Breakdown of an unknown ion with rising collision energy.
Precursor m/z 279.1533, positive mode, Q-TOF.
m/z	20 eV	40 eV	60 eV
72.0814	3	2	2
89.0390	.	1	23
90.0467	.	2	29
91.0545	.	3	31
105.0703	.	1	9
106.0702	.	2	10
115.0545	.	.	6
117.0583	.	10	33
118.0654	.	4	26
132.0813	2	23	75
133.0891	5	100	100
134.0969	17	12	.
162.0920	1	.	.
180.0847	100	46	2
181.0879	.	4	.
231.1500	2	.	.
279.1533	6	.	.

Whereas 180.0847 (C10H14NS+) is the most intense fragment under gentle conditions, 133.0891 (C9H11N+) prevails under harsh ones.
Which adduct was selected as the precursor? [M+H]+. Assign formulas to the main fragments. 180.0847 C10H14NS+, 134.0969 C9H12N+, 133.0891 C9H11N+, 132.0813 C9H10N+, 118.0654 C8H8N+, 117.0583 C8H7N+, 91.0545 C7H7+, 90.0467 C7H6+. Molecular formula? C15H22N2OS. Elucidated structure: CSCc1cccc(NC(C)C(=O)N2CCCC2)c1.
